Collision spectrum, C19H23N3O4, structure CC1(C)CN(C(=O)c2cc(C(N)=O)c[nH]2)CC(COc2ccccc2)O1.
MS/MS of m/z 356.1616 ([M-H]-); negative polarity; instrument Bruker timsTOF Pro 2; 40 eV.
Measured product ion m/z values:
{"x": [93.0350,108.0333,109.0411,136.0271,153.0303,206.0930,220.1094,232.1094],
 "height": [1000,22,176,31,25,85,45,56],
 "ion": ["C6H5O-","C5H4N2O-","C5H5N2O-","C6H4N2O2-","","C10H12N3O2-","C11H14N3O2-","C12H14N3O2-"]}
Collision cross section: 193.9
